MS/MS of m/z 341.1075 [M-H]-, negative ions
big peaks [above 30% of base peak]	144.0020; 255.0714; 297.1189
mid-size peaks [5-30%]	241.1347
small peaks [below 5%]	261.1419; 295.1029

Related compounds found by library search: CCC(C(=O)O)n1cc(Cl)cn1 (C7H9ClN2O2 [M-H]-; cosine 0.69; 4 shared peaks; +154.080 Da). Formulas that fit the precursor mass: C16H20ClFN2O3 (+0.4 ppm), C12H21F2N2O5P (-2.5 ppm), C13H19F4N2O2P (+8.0 ppm), C11H16FN8O2P (+8.7 ppm), C19H16F2N2O2 (-9.4 ppm); 73 CHNOPSFCl formulas within 10 ppm. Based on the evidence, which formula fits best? C16H20ClFN2O3. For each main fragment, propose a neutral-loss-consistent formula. 297.1189 C15H19ClFN2O-, 295.1029 C15H17ClFN2O-, 255.0714 C12H13ClFN2O-, 241.1347 C15H17N2O-, 144.0020 C6H4ClFN-. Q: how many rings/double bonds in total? 7. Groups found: carboxylic acid; amide; tertiary amine; benzene ring; piperidine; aryl fluoride; aryl chloride. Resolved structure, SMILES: C1CC(C(=O)Nc2ccc(F)c(Cl)c2)CCN1C(CC)C(=O)O. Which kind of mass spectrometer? Bruker timsTOF Pro 2. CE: 40 eV. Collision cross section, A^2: 178.0.
